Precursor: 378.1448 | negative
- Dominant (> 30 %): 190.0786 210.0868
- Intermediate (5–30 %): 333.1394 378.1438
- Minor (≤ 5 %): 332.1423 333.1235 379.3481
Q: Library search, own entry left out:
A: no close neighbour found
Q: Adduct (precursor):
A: [M+HCOO]-
Q: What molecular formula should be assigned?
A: C15H19F4N3O
Q: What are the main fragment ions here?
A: 332.1423 C15H18F4N3O-; 210.0868 C7H11F3N3O-
Q: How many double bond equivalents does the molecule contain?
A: 6
Q: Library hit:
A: 1-[2-(2-fluorophenyl)ethyl]-3-[1-(2,2,2-trifluoroethyl)pyrrolidin-3-yl]urea
Q: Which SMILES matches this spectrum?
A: O=C(NCCc1ccccc1F)NC1CCN(CC(F)(F)F)C1
Q: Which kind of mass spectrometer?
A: Bruker timsTOF Pro 2
Q: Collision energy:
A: 20 eV
Q: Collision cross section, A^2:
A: 185.7
